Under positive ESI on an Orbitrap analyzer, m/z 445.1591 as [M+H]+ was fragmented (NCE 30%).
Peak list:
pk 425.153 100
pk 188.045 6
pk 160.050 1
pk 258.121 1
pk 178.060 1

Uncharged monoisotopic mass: 444.1522
Possible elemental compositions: C20H30Cl2N4OS (+0.2 ppm), C21H19F3N6O2 (-0.8 ppm), C19H34Cl2O5S (+3.2 ppm), C22H24N2O8 (-3.2 ppm), C18H29ClN6OS2 (-3.3 ppm); 127 CHNOPSFCl formulas within 5 ppm
Anyone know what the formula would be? C21H19F3N6O2
Give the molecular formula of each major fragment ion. 425.153 C21H19F2N6O2+; 188.045 C9H6N3O2+
Substructures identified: amide; pyridine; pyrrolidine; pyrimidine; trifluoromethyl
Any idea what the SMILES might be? O=C(Cn1cnc2ncccc2c1=O)N1CC2CN(c3ccc(C(F)(F)F)cn3)CC2C1
